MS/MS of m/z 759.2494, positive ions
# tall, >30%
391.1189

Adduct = [2M+Na]+
Formula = C18H22ClFN2O3
Rdbe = 8
Instrument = Bruker timsTOF Pro 2
Collision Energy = 60 eV
Ccs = 260.0
